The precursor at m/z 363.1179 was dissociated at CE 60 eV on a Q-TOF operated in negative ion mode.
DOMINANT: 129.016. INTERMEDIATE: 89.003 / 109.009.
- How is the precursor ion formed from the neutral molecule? [M+HCOO]-
- Formulas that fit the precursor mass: C14H17F3N2O3 (+1.8 ppm), C19H20ClFO (+3.2 ppm), C14H20F2N2O2S (-5.2 ppm), C15H24FO2PS (-6.8 ppm), C11H21F3N2O3S (-8.8 ppm); 55 CHNOPSFCl formulas within 10 ppm
- Which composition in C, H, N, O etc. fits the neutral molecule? C14H17F3N2O3
- Determine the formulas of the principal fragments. 129.016 C6H3F2O-, 89.003 C6HO-
- Give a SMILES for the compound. O=C(NCCOc1ccc(F)cc1F)N1CC(F)CC1CO
